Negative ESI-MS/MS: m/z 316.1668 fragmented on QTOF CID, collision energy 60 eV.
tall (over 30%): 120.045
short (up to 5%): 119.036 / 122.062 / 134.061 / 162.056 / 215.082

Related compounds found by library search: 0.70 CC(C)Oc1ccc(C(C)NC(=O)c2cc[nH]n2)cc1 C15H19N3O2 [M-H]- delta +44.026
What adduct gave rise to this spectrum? [M-H]-
Possible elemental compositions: C17H23N3O3 (+0.4 ppm), C12H26F3N3OS (-2.5 ppm), C13H27F3NO2P (+2.9 ppm), C15H22F3N3O (+8.1 ppm); 22 CHNOPSFCl formulas within 10 ppm
Identify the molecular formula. C17H23N3O3
Sum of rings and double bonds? 8
Give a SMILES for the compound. CN(C)C(=O)C1(NC(=O)c2ccc(C(N)=O)cc2)CCCCC1
